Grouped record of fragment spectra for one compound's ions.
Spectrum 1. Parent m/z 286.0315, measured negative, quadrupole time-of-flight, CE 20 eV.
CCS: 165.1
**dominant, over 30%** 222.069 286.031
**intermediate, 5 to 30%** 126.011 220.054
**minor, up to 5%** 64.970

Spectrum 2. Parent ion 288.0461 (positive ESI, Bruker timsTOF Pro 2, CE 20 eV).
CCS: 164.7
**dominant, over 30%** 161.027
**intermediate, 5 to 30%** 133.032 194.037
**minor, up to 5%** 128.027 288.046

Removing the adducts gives 287.0388 from 286.0315 as [M-H]-; 287.0388 from 288.0461 as [M+H]+.
1. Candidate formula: C12H14ClNO3S
2. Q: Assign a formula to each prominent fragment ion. from the [M-H]- precursor, 222.069 C12H13ClNO-; 220.054 C12H11ClNO-; 126.011 C6H5ClN-; 64.970 HO2S-
3. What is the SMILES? O=C(CC1CCS(=O)(=O)C1)Nc1cccc(Cl)c1
